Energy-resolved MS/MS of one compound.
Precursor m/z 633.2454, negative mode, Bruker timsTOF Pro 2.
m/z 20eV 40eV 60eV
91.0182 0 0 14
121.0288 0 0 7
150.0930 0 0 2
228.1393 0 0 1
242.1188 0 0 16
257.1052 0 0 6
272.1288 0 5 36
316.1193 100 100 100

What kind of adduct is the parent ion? [2M-H]-. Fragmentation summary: 316.1193 C17H18NO5-; 272.1288 C16H18NO3-; 242.1188 C15H16NO2-; 91.0182 C6H3O-. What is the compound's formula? C17H19NO5. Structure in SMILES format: O=C(O)C1CCN(C(=O)c2cccc3c2OCO3)C2CCCC12.
